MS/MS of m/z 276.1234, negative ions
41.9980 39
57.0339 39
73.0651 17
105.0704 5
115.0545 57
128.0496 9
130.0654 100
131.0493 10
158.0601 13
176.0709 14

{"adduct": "[M-H]-", "formula": "C15H19NO4", "fragments": "130.0654 C9H8N-, 115.0545 C9H7-, 41.9980 CNO-", "diagnostic_ions": "41.9980 = cyanate", "class": "Tetrahydroisoquinolines", "groups": "carboxylic acid; carbamate; benzene ring", "smiles": "CC(C)(C)OC(=O)N1Cc2ccccc2CC1C(=O)O", "name": "Boc-D-Tic-OH", "instrument": "Orbitrap ID-X", "collision_energy": "NCE 60%"}
